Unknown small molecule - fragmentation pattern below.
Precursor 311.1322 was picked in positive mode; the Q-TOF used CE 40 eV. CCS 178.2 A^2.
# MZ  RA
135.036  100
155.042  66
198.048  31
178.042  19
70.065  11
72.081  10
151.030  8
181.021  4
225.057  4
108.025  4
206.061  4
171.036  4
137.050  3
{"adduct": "[M+H]+", "neutral_mass": "310.1241", "precursor_ion": "C14H17F2N4O2+", "fragments": "198.048 C8H6F2N3O+, 181.021 C8H3F2N2O+, 178.042 C8H5FN3O+, 72.081 C4H10N+, 70.065 C4H8N+", "formula": "C14H16F2N4O2", "rdbe": "8", "groups": "amide, pyridine", "smiles": "CC(=O)NC(c1nc(-c2ccc(C(F)F)nc2)no1)C(C)C", "name": "N-[(1R)-1-{3-[6-(difluoromethyl)pyridin-3-yl]-1,2,4-oxadiazol-5-yl}-2-methylpropyl]acetamide"}
